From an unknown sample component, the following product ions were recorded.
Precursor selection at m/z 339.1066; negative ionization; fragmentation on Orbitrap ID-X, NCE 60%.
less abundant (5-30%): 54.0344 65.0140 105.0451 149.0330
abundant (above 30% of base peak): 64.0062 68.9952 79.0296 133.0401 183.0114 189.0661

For [M-H]- the neutral molecule weighs 339.1066 + 1.0073 = 340.1139.
formula_candidates=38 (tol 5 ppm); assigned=C15H15F3N4O2; error=-2.5 ppm; rdbe=9
Reading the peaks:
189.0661 C10H9N2O2-, loss of C5H5F3N2
133.0401 C7H5N2O-, loss of C8H9F3N2O
105.0451 C6H5N2-, loss of C9H9F3N2O2
79.0296 C4H3N2-, loss of C11H11F3N2O2
68.9952 CF3-, loss of C14H14N4O2
Structural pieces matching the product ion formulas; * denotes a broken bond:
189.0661 *C(=O)Nc1ccc(NC(=O)CC)cc1
105.0451 *Nc1ccc(N*)cc1
79.0296 *c1cc(*)n(C)n1
68.9952 *C(F)(F)F
Identified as c1(NC(=O)CC)ccc(NC(=O)c2cc(C(F)(F)F)nn2C)cc1 (molecular formula C15H15F3N4O2).
